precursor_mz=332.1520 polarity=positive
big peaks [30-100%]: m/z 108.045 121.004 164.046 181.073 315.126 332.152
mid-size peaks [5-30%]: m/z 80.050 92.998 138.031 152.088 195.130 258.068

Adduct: [M+NH4]+
Neutral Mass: 314.1179
Formula: C16H15FN4O2
Fragments: 315.126 C16H16FN4O2+; 164.046 C7H6N3O2+
Rdbe: 11
Smiles: CCc1ncc(NC(=O)C(=O)N2CCc3cccc(F)c32)cn1
Instrument: Bruker timsTOF Pro 2
Collision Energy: stepped 20/40/60 eV
Ccs: 182.7
